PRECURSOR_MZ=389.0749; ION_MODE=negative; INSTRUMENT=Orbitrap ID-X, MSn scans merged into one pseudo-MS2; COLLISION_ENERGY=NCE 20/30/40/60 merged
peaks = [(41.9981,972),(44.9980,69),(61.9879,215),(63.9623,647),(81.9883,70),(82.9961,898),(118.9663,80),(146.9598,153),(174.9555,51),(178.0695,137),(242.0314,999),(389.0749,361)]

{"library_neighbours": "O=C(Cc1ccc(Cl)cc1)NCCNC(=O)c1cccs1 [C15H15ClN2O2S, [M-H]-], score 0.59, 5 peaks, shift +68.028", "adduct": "[M-H]-", "formula": "C17H18N4O3S2", "smiles": "O=S(=O)(NC1(c2nc(-c3cccnc3)no2)CCCCC1)c1cccs1"}
